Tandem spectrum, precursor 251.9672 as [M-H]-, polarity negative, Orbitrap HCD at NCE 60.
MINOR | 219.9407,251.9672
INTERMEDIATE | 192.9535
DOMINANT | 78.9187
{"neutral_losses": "CH4O (methanol) to 219.9407", "formula": "C10H8BrNO2", "rdbe": "7", "class": "Indoles and derivatives", "smiles": "COC(=O)c1c[nH]c2ccc(Br)cc12"}
